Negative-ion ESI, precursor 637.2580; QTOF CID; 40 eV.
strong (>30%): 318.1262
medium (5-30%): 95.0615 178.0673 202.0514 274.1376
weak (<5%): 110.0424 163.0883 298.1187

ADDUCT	[2M-H]-
FORMULA	C16H18FN3O3
SMILES	O=C(O)c1ccc(F)c(NC(=O)CC(C)n2nc(C)cc2C)c1
NAME	3-[3-(3,5-dimethyl-1H-pyrazol-1-yl)butanamido]-4-fluorobenzoic acid
